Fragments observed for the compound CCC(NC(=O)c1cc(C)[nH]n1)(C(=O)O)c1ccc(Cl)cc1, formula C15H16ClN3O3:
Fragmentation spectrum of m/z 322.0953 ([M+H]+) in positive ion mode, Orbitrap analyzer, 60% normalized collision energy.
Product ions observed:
strong (>30%): 127.0501 109.0396 113.0152 141.0101
medium (5-30%): 125.0152 95.0491 116.0620 168.0576 91.0541 43.0178
weak (<5%): 57.0334 53.0385 115.0542 105.0446 151.0309 77.0385
